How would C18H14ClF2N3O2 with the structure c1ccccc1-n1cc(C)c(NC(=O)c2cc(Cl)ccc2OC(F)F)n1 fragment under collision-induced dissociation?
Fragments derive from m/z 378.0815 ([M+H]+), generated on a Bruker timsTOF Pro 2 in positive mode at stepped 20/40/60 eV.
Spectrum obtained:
378.0825;100 C18H15ClF2N3O2+
184.0874;63 C11H10N3+
154.9898;47 C7H4ClO2+
310.0744;34 C17H13ClN3O+
204.0930;18
360.0716;15 C18H13ClF2N3O+
128.9908;11
338.0697;11 C18H13ClN3O2+
358.0749;10 C18H14ClFN3O2+
130.0655;10
142.0528;9
77.0387;9 C6H5+
126.9948;8 C6H4ClO+
246.1023;8 C16H12N3+
CCS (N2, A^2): 184.1
